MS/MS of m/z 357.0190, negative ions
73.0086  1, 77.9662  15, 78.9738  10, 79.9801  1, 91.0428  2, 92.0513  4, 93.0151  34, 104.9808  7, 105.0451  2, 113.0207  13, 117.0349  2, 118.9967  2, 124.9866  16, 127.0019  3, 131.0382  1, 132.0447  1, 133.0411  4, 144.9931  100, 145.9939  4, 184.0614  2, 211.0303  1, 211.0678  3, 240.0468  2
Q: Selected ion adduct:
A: [M-H]-
Q: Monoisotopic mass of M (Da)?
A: 358.0257
Q: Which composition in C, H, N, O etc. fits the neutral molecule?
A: C14H12F2N2O3S2
Q: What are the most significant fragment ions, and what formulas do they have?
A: 124.9866 C6H2FS-, 93.0151 C6H2F-, 77.9662 NO2S-
Q: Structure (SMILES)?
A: NS(=O)(=O)c1ccc(NC(=O)CSc2ccc(F)cc2F)cc1
Q: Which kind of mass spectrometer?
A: Bruker timsTOF Pro 2
Q: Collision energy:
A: 60 eV
Q: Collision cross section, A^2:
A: 180.2
